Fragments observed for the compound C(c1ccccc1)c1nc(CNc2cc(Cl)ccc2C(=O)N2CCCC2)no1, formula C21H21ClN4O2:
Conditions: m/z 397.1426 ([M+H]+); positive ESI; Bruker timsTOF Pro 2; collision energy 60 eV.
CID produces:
# 0-5%
75.024 [C6H3+] 130.040 145.064 168.022 [C8H7ClNO+]
# 5-30%
84.082 102.034 [C7H4N+] 111.000 [C6H4Cl+] 138.011 [C7H5ClN+] 138.995 [C7H4ClO+] 153.022 [C7H6ClN2+] 163.007 [C8H4ClN2+] 180.033 [C8H7ClN3+]
# 30-100%
91.055 [C7H7+] 166.006 [C8H5ClNO+]
Collision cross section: 186.6
